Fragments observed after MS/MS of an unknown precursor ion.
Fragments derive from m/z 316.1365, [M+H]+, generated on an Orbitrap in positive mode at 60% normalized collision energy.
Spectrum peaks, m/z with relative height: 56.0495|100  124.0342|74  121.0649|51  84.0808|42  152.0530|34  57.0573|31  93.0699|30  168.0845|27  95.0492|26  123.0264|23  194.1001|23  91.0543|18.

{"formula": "C18H21NO2S", "groups": "amide; benzene ring; piperidine; thiophene", "smiles": "CC(Oc1ccccc1)C(=O)N1CCC(c2ccsc2)CC1"}
